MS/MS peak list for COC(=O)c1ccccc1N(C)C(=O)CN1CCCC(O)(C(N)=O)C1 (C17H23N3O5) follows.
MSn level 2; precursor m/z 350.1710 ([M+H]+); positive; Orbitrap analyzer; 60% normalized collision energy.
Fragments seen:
strong (>30%): 82.0648 112.0755 139.0865
medium (5-30%): 84.0805 96.0805 100.0755 110.0599 128.0704 157.0971
